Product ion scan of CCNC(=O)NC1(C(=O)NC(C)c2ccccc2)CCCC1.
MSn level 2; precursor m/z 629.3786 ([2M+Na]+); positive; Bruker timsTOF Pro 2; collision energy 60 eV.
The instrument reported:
161.1058 <5%> (C8H14N2Na+) | 191.0574 <3%> (C11H8N2Na+) | 255.1512 <6%> | 326.1841 <100%> (C17H25N3NaO2+)
